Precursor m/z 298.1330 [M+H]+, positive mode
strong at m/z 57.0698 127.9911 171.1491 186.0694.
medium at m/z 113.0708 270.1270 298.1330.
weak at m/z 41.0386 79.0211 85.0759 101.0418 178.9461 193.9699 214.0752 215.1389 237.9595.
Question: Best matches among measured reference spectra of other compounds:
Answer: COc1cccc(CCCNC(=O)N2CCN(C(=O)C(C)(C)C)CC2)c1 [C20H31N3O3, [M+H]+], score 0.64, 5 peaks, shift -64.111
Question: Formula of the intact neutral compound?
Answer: C12H19N5O2S
Question: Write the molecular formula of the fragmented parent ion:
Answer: C12H20N5O2S+
Question: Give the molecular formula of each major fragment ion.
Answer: 171.1491 C9H19N2O+; 127.9911 C3H2N3OS+; 113.0708 C5H9N2O+; 85.0759 C4H9N2+; 57.0698 C4H9+
Question: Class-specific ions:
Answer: 57.0698 = butyl cation
Question: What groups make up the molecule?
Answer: amide; urea; piperazine
Question: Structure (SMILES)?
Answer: CC(C)(C)C(=O)N1CCN(C(=O)Nc2cnns2)CC1
Question: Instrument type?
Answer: Orbitrap ID-X
Question: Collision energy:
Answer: 20% (normalized)
